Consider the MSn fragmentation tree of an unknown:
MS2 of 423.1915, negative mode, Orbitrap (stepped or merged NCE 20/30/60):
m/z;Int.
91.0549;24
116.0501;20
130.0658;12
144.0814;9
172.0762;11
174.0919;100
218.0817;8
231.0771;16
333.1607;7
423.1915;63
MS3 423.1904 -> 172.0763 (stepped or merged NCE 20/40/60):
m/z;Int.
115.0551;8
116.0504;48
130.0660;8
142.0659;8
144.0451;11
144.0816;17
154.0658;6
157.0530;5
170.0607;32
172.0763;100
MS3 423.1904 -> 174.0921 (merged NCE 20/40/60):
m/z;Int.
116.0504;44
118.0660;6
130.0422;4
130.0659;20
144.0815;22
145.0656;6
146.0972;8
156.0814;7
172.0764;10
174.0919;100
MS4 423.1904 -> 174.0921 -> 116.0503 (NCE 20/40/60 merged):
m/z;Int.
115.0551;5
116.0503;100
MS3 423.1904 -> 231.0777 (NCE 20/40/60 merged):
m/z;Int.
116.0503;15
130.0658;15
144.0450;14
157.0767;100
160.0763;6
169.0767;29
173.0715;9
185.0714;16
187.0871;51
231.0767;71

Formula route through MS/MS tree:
C24H27N2O5- -(C13H17NO4)-> C11H10NO-
C24H27N2O5- -(C13H15NO4)-> C11H12NO- -(C3H6O)-> C8H6N-
C24H27N2O5- -(C12H16O2)-> C12H11N2O3-
ADDUCT: [M-H]-
FORMULA: C24H28N2O5
SMILES: CCOC(=O)C(CCc1ccccc1)NC1CCc2ccccc2N(CC(=O)O)C1=O
NAME: benazepril
